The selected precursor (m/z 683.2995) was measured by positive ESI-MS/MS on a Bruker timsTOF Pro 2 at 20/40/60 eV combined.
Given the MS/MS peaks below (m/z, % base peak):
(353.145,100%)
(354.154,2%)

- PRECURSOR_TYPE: [2M+Na]+
- Best-fit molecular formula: C16H21F3N2O2
